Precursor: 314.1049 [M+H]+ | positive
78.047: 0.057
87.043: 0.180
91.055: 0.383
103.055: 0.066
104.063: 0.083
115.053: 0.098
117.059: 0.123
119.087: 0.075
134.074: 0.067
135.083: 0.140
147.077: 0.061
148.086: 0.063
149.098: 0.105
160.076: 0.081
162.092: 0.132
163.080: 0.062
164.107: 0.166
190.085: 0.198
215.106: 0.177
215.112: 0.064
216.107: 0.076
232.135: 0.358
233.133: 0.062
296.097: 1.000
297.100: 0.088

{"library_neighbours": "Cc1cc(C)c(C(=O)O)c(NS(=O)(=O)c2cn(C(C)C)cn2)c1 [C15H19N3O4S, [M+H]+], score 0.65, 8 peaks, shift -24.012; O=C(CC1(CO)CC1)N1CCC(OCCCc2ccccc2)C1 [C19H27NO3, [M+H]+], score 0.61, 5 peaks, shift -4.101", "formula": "C14H19NO5S", "diagnostic_ions": "91.055 = benzyl/tropylium", "smiles": "COc1ccc2c(c1)CN(S(=O)(=O)CCCC(=O)O)CC2", "instrument": "Bruker timsTOF Pro 2", "collision_energy": "stepped 20/40/60 eV", "ccs": "167.8"}
